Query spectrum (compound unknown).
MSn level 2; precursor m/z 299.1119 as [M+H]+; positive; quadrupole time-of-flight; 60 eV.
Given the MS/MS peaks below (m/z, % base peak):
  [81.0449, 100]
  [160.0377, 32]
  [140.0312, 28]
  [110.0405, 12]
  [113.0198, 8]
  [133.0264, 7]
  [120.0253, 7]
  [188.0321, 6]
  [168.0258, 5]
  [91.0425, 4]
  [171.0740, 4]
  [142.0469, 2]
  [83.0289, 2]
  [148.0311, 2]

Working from [M+H]+: M = 299.1119 - 1.0073 = 298.1046 Da.
A 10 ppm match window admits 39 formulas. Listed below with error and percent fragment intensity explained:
C8H19FN6OS2 +0.1 ppm, 91%
C13H13F3N4O +1.6 ppm, 100%
C10H14F4N4O2 -2.2 ppm, 94%
C11H18F3N2O2P -3.9 ppm, 94%
C10H17F3N4OS -9.7 ppm, 94%
With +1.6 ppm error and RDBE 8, C13H13F3N4O fits the fragments better than the alternatives.
Key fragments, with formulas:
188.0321 C8H5F3NO+, loss of C5H9N3
168.0258 C8H4F2NO+, loss of C5H10FN3
160.0377 C7H5F3N+, loss of C6H9N3O
81.0449 C4H5N2+, loss of C9H9F3N2O
With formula C13H13F3N4O, the structure that explains the spectrum is Cc1nc(C(F)(F)F)ccc1C(=O)N(C)Cc1c[nH]cn1.
